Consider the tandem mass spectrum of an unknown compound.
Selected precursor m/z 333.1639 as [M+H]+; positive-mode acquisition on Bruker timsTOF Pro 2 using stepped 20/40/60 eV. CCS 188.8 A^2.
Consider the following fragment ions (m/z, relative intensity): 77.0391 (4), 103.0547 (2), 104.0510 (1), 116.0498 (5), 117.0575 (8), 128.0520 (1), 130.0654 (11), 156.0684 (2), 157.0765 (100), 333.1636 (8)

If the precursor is [M+H]+, then M = 333.1639 - 1.0073 = 332.1566 Da.
Considering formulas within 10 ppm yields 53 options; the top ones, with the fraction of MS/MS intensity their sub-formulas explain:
C16H18F2N6 +1.6 ppm, 98%
C13H19F3N6O -1.9 ppm, 24%
C9H26FN6O2PS +2.0 ppm, 84%
C18H24N2O2S +2.3 ppm, 98%
C11H21FN8OS +7.0 ppm, 24%
Peak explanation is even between C18H24N2O2S and C16H18F2N6. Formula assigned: C18H24N2O2S (+2.3 ppm, RDBE 8).
Subformula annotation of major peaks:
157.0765 C10H9N2+, loss of C8H16O2S
77.0391 C6H5+, loss of C12H20N2O2S; phenyl
Structural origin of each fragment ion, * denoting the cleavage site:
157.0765 *Cc1ccn(-c2ccccc2)n1
77.0391 *c1ccccc1
Final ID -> n1c(CS(=O)(=O)CCCC2CCCC2)ccn1-c1ccccc1 | C18H24N2O2S
